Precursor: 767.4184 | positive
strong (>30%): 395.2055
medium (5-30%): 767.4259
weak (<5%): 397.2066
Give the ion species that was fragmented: [2M+Na]+. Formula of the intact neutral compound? C20H28N4O3. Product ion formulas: 395.2055 C20H28N4NaO3+. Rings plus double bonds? 9. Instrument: Bruker timsTOF Pro 2. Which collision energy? 20 eV. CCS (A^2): 282.6.
